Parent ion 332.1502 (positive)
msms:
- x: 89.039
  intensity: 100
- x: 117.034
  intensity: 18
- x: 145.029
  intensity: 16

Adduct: [M+H]+
Neutral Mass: 331.1420
Formula: C18H21NO5
Smiles: c12ccccc1cc(C(=O)N(C)C(CC(C)C)C(=O)OC)oc2=O
Instrument: Bruker timsTOF Pro 2
Collision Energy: 60 eV
Ccs: 176.6
